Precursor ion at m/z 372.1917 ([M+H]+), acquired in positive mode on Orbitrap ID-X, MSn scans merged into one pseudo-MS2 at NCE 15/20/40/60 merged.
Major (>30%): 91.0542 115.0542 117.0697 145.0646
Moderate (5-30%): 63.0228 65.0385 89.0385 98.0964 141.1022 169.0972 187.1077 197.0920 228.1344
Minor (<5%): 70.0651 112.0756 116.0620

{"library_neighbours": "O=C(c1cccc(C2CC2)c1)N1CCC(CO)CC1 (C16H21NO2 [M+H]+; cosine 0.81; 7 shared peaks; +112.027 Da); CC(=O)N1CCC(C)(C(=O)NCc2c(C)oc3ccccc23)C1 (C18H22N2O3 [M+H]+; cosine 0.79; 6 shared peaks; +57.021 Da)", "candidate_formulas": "C20H25N3O4 (-0.2 ppm), C16H29F3NO3P (+1.9 ppm), C23H24F3N (-4.5 ppm), C18H30NO5P (-4.7 ppm); 30 CHNOPSFCl formulas within 5 ppm", "formula": "C20H25N3O4", "fragments": "228.1344 C10H18N3O3+; 169.0972 C8H13N2O2+; 145.0646 C10H9O+; 141.1022 C7H13N2O+; 117.0697 C9H9+; 115.0542 C9H7+; 91.0542 C7H7+; 89.0385 C7H5+", "smiles": "CCC1(CC)NC(=O)N(CC(=O)N(C)C(C)c2cc3ccccc3o2)C1=O"}
